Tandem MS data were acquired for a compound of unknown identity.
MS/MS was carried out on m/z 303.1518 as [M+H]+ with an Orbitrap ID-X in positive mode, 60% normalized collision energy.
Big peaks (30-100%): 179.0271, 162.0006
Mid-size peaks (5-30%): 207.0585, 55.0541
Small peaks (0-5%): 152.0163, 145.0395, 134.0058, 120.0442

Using [M+H]+, the arithmetic 303.1518 - 1.0073 gives 302.1445 Da for M.
Within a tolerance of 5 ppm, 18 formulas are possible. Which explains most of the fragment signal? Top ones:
C9H18N8O4 -1.9 ppm, 94%
C17H22N2OS -2.5 ppm, 100%
C11H21F3N2O4 -2.7 ppm, 94%
C9H24ClFN6S -3.5 ppm, 96%
Highest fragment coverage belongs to C17H22N2OS, which deviates by -2.5 ppm and has RDBE 8.
Product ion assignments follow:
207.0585 C10H11N2OS+, loss of C7H12
179.0271 C8H7N2OS+, loss of C9H16
162.0006 C8H4NOS+, loss of C9H19N
145.0395 C8H5N2O+, loss of C9H18S
55.0541 C4H7+, loss of C13H16N2OS
The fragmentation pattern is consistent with CCSc1nc2ccccc2c(=O)n1C1CCC(C)CC1, formula C17H22N2OS.
